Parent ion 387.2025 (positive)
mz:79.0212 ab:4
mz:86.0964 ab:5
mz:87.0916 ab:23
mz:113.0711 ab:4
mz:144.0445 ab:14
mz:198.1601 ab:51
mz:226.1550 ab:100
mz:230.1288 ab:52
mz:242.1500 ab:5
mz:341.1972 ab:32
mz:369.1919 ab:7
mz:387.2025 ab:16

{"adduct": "[M+H]+", "candidate_formulas": "C20H26N4O4 (-0.5 ppm), C13H23FN10O3 (+3.5 ppm), C18H31N2O5P (-4.8 ppm); 39 CHNOPSFCl formulas within 5 ppm", "formula": "C20H26N4O4", "groups": "carboxylic acid; amide; urea; benzene ring; indole; piperazine", "smiles": "CCC(C)C(NC(=O)N1CCN(C(=O)c2cc3ccccc3[nH]2)CC1)C(=O)O", "instrument": "Orbitrap ID-X", "collision_energy": "NCE 15%"}
